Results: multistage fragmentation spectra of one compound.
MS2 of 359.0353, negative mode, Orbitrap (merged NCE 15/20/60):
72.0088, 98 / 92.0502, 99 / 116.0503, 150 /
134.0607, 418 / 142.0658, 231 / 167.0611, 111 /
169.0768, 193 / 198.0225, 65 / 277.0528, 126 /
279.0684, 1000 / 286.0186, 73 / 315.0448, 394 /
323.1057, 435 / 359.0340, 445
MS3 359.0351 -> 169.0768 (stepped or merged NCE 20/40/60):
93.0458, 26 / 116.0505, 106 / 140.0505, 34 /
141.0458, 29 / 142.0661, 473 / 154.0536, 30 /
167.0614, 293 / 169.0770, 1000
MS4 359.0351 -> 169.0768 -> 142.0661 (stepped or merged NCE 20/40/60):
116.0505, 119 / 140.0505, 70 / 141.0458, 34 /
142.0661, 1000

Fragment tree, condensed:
C18H13Cl2N2O2- -(C7H4Cl2O2)-> C11H9N2- -(CHN)-> C10H8N-
{"adduct": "[M-H]-", "formula": "C18H14Cl2N2O2", "smiles": "O=C(O)C1Cc2c([nH]c3ccccc23)C(c2ccc(Cl)cc2Cl)N1", "name": "GNF-Pf-4188"}
